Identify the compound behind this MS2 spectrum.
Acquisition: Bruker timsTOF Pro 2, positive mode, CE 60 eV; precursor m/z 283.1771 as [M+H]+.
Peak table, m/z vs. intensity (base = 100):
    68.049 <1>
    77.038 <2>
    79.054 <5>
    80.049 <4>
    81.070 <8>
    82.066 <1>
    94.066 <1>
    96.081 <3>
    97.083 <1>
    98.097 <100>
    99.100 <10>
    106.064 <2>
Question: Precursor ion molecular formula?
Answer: C13H23N4O3+
Question: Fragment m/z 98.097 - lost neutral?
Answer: C7H11N3O3
Question: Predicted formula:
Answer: C13H22N4O3
Question: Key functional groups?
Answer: methoxy, urea
Question: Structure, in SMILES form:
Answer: o1nc(C2CCCCCN2C(=O)NCC)nc1COC
